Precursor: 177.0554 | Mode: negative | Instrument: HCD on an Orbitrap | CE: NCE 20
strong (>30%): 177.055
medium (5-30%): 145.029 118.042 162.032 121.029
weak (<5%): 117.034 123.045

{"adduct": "[M-H]-", "formula": "C10H10O3", "class": "Cinnamic acids and derivatives / Hydroxycinnamic acids and derivatives", "groups": "ester, phenol, methoxy, benzene ring", "name": "Methyl 4-hydroxycinnamate", "smiles": "COC(=O)C=Cc1ccc(O)cc1", "reported_from": "Plumeria obtusa, Phellodendron chinense and 15 more"}
